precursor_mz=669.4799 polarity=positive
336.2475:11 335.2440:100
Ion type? [2M+H]+. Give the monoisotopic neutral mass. 334.2369. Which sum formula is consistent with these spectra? C18H30N4O2. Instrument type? Bruker timsTOF Pro 2. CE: 20 eV. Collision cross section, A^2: 258.0.
